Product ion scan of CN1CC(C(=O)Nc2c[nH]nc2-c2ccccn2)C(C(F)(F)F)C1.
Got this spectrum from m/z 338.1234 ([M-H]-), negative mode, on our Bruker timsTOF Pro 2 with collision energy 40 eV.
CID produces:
over 30% | 235.0633 [C13H7N4O-]; 207.0675 [C12H7N4-]
5 to 30% | 277.0959; 248.0921; 144.0567 [C8H6N3-]; 169.0524 [C9H5N4-]; 278.1040 [C15H12N5O-]; 159.0685; 250.1104; 209.0468 [C11H5N4O-]; 262.0730; 233.0720
Ion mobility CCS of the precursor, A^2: 175.5
